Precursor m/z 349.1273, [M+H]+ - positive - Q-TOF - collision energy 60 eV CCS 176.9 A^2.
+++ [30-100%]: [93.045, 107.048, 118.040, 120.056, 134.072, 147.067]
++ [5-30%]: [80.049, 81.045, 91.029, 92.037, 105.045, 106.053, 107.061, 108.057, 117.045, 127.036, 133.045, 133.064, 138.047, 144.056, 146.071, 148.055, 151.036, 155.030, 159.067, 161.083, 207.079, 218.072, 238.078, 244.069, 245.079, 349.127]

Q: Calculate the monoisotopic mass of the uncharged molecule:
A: 348.1198
Q: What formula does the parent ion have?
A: C17H16F3N4O+
Q: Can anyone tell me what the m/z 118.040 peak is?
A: C6H4N3+
Q: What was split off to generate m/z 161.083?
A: C9H7F3O
Q: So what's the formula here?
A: C17H15F3N4O
Q: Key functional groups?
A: aniline nitrogen, benzene ring, morpholine, pyrimidine, trifluoromethyl
Q: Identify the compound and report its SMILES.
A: FC(F)(F)c1ccccc1C1CN(c2ncnc3[nH]ccc23)CCO1
